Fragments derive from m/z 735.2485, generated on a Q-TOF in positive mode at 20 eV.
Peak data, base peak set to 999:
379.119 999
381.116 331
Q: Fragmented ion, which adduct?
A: [2M+Na]+
Q: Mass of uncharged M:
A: 356.1292
Q: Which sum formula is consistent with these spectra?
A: C20H21ClN2O2
Q: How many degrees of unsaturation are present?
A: 11
